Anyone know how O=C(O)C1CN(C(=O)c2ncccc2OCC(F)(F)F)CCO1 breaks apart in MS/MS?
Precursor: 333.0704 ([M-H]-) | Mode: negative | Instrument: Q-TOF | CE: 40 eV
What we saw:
Faint [up to 5%]: m/z 131.0245
Moderate [5 to 30%]: m/z 103.0298 / 118.0293 / 130.0503 / 134.0246 / 136.0199 / 158.0246 / 159.0546 / 203.0448 / 249.0682
Intense [over 30%]: m/z 157.0403 / 159.0199 / 178.0179 / 179.0257 / 185.0356 / 205.0419
Ion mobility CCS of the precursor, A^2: 164.4
